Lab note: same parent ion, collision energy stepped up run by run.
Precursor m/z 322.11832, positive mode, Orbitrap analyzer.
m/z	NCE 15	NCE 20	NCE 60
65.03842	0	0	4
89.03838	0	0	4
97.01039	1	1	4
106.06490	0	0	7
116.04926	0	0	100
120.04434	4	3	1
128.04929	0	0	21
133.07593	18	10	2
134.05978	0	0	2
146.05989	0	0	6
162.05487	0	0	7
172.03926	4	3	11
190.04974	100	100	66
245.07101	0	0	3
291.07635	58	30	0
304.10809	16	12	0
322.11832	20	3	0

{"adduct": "[M+H]+", "fragments": "304.10809 C18H14N3O2+, 291.07635 C17H11N2O3+, 172.03926 C10H6NO2+, 133.07593 C8H9N2+, 128.04929 C9H6N+, 116.04926 C8H6N+", "formula": "C18H15N3O3", "smiles": "CNC(=O)c1cccc(NC(=O)c2cc3ccccc3[nH]c2=O)c1"}
